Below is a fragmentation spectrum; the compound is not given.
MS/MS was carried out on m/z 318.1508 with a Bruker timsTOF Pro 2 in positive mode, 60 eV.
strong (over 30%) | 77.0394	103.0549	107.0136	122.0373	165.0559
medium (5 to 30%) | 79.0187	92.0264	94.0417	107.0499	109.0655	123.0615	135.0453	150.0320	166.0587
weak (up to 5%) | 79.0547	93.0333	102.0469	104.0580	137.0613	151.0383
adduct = [M+H]+
formula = C18H20FNO3
smiles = COc1ccc(C(=O)N(C)CCc2ccccc2F)c(OC)c1
